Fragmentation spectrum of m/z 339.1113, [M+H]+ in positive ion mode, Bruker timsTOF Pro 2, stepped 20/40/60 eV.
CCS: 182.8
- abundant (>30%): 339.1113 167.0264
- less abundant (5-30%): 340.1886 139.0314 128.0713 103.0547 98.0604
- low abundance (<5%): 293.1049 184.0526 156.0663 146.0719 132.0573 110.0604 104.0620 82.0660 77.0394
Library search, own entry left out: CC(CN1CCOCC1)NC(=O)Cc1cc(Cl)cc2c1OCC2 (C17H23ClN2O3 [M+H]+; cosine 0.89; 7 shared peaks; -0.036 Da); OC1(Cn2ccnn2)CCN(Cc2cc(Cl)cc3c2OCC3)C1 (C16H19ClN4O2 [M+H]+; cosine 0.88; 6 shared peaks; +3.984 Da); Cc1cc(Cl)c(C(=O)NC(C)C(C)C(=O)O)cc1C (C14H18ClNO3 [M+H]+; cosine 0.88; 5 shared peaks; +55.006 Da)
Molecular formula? C16H19ClN2O4
Can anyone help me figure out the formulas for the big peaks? 167.0264 C9H8ClO+, 139.0314 C8H8Cl+, 128.0713 C6H10NO2+, 103.0547 C8H7+, 98.0604 C5H8NO+
Which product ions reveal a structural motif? 77.0394 = phenyl
Structure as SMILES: O=C(NCc1cc(Cl)cc2c1OCC2)C1CCC(C(=O)O)NC1
